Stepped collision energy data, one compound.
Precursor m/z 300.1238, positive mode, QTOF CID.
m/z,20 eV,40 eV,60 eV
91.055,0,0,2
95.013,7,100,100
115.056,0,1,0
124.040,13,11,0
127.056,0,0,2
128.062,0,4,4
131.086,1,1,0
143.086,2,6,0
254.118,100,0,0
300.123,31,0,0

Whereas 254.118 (C16H16NO2+) is the most intense fragment under gentle conditions, 95.013 (C5H3O2+) prevails under harsh ones.
Adduct	[M+H]+
Fragments	254.118 C16H16NO2+, 124.040 C6H6NO2+, 95.013 C5H3O2+
Formula	C17H17NO4
Smiles	O=C(c1ccco1)N1CCC(C(=O)O)(c2ccccc2)CC1
